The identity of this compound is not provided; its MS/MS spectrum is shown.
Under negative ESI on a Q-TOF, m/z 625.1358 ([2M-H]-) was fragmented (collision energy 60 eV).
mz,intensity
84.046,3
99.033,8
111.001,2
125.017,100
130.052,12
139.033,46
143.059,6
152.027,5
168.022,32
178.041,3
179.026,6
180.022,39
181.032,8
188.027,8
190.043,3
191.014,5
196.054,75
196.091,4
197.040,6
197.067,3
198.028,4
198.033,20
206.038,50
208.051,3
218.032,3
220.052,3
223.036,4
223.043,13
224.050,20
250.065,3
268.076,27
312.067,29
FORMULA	C14H16ClNO5
SMILES	c1(Cl)ccc(CN(CC(=O)O)C(=O)C2COCCO2)cc1
